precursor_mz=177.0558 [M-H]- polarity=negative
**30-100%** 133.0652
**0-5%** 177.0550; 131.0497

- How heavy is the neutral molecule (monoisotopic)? 178.0630
- Formulas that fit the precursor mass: C10H10O3 (+0.5 ppm), C8H12F2S (+1.7 ppm)
- Which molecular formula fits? C10H10O3
- What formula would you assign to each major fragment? 133.0652 C9H9O-
- Proposed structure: O=C(O)C1CCc2cccc(O)c21
- Instrument: Orbitrap ID-X
- Collision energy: NCE 30%
